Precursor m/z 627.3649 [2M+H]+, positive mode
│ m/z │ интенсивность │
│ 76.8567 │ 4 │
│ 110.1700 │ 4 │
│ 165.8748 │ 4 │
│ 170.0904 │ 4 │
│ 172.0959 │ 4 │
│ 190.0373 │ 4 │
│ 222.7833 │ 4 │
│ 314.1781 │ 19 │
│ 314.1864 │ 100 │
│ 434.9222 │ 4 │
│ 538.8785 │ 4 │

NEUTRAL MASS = 313.1790
FORMULA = C18H23N3O2
FRAGMENTS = 314.1864 C18H24N3O2+
INSTRUMENT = Bruker timsTOF Pro 2
COLLISION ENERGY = 20 eV
CCS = 231.6
